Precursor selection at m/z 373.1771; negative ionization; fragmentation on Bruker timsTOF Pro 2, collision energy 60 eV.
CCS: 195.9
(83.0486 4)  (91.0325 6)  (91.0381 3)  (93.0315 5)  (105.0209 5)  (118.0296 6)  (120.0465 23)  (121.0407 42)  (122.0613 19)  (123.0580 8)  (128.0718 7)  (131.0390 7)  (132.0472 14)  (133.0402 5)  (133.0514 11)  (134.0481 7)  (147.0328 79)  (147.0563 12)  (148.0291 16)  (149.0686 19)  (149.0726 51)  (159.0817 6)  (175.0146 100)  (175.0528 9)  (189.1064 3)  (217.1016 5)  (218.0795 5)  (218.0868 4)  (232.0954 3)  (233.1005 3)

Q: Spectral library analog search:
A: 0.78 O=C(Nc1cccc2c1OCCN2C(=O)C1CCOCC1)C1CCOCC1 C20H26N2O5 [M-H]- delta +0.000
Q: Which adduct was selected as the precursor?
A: [M-H]-
Q: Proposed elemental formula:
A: C20H26N2O5
Q: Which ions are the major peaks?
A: 149.0726 C8H9N2O-, 147.0328 C8H5NO2-, 120.0465 C7H6NO-
Q: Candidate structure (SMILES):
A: c12c(NC(=O)CC3CCOC3)cccc1N(C(=O)CC1CCOC1)CCO2
